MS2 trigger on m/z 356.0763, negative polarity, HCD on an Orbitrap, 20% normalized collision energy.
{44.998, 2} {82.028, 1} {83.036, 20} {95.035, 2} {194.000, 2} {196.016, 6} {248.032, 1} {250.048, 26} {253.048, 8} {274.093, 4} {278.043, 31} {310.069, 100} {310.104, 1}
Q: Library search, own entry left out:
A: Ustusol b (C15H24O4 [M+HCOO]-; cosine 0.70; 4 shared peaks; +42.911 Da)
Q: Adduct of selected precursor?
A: [M+HCOO]-
Q: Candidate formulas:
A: C12H14ClN5O3 (-1.3 ppm), C8H12F3N7OS (+1.6 ppm), C6H17F3N5O2PS (-3.8 ppm); 31 CHNOPSFCl formulas within 5 ppm
Q: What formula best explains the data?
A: C12H14ClN5O3
Q: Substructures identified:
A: amide; methoxy; benzene ring; aryl chloride
Q: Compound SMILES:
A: COc1cc(CNc2ncn[nH]2)cc(Cl)c1OCC(N)=O
